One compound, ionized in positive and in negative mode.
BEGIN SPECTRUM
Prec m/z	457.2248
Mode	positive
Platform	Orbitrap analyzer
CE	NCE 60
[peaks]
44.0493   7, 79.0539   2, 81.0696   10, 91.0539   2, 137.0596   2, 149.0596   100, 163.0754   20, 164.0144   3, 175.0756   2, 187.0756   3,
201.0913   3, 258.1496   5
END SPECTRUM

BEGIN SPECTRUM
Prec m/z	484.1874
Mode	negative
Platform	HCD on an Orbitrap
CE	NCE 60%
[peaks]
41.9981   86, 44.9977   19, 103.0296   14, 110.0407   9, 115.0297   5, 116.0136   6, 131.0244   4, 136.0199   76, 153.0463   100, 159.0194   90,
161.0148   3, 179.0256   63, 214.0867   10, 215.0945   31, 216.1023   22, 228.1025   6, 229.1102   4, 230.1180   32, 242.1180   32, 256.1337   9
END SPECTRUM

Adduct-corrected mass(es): 439.1910 from 457.2248 as [M+NH4]+; 439.1892 from 484.1874 as [M+HCOO]-.
FORMULA: C24H26FN3O4
FRAGMENTS: from the [M+NH4]+ precursor, 164.0144 C8H3FNO2+, 163.0754 C10H11O2+, 149.0596 C9H9O2+, 81.0696 C6H9+, 44.0493 C2H6N+
SMILES: CC1c2cc3c(cc2C2(CCCC2)CN1C(=O)Nc1ccc(F)c(C(N)=O)c1)OCCO3
